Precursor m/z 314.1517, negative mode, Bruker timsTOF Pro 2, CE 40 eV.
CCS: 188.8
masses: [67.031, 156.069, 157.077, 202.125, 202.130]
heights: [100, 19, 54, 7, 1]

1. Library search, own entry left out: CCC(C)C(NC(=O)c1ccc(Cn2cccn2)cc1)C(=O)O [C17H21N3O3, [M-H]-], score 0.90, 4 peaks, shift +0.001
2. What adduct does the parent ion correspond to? [M-H]-
3. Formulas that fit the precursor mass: C10H27ClN5O2P (-0.4 ppm), C17H21N3O3 (+2.2 ppm), C13H27ClFNO4 (-7.3 ppm); 34 CHNOPSFCl formulas within 10 ppm
4. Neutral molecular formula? C17H21N3O3
5. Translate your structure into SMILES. C(=O)(O)C(CC(C)C)NC(=O)c1ccc(Cn2ccnc2)cc1
6. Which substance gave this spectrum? 2-({4-[(1H-imidazol-1-yl)methyl]phenyl}formamido)-4-methylpentanoic acid
